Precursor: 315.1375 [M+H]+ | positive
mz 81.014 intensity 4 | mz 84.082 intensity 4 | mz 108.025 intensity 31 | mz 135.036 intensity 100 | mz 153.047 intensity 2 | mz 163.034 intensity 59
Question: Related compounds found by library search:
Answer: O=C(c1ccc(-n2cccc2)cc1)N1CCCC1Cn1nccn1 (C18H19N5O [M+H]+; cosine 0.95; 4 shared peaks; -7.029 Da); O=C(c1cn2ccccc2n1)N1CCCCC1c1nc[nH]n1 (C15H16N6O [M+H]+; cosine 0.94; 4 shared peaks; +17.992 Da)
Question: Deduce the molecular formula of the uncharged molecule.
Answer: C15H15FN6O
Question: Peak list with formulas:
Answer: 135.036 C7H4FN2+, 84.082 C5H10N+
Question: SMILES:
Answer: c1nc2c(C(=O)N3CCCCC3c3nc[nH]n3)cc(F)cc2[nH]1
Question: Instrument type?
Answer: Bruker timsTOF Pro 2
Question: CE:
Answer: 60 eV
Question: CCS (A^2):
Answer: 169.7
